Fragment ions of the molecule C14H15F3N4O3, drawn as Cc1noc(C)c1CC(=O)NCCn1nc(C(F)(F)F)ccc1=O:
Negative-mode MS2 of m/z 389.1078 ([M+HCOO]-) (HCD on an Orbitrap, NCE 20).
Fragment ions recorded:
# Tall (above 30% of base peak)
44.998 163.012
# Medium (5-30%)
343.101
# Short (below 5%)
153.066 345.117
